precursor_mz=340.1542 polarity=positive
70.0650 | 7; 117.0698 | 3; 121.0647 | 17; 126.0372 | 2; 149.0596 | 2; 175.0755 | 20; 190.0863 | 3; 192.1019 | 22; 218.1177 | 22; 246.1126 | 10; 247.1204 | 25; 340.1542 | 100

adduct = [M+H]+
formula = C20H21NO4
smiles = CC(Oc1ccccc1)C(=O)N1CCC(c2ccc3c(c2)OCO3)C1
instrument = Orbitrap ID-X
collision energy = 20% (normalized)
